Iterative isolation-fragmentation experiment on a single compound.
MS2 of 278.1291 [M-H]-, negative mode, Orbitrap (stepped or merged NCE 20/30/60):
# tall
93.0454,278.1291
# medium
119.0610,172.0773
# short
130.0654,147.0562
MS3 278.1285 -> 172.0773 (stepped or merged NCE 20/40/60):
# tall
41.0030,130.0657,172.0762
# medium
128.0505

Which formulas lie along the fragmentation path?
C17H16N3O- -(C6H6N2)-> C11H10NO-
Formula:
C17H17N3O
Structure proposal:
Cn1cc(C(=O)C2CCc3nc[nH]c3C2)c2ccccc21
Structure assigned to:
Ramosetron
